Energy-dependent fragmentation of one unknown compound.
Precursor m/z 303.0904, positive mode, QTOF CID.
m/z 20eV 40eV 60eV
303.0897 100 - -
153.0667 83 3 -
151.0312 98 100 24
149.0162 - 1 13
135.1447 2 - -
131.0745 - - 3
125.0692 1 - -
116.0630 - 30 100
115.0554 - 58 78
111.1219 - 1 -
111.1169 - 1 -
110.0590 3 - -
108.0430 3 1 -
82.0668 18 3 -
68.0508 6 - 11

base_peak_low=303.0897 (C16H16ClN2O2+); base_peak_high=116.0630 (C9H8+)
adduct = [M+H]+
fragments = 153.0667 C7H9N2O2+; 151.0312 C9H8Cl+; 149.0162 C9H6Cl+; 116.0630 C9H8+; 115.0554 C9H7+; 82.0668 C5H8N+; 68.0508 C4H6N+
formula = C16H15ClN2O2
smiles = O=C(NC1CCc2cc(Cl)ccc21)c1cc(C2CC2)no1
